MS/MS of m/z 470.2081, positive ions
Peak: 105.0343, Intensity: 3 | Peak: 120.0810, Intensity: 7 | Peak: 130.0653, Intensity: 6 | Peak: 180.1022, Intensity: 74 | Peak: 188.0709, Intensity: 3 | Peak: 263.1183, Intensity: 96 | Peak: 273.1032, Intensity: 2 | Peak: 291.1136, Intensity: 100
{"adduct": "[M+H]+", "formula": "C28H27N3O4", "precursor_ion": "C28H28N3O4+", "fragments": "291.1136 C18H15N2O2+; 263.1183 C17H15N2O+; 180.1022 C10H14NO2+", "diagnostic_ions": "130.0653 = indolylmethyl (quinolinium); 120.0810 = phenylalanine immonium; 105.0343 = benzoyl", "smiles": "COC(=O)C(Cc1ccccc1)NC(=O)C(Cc1c[nH]c2ccccc12)NC(=O)c1ccccc1", "instrument": "Orbitrap ID-X", "collision_energy": "NCE 15%"}
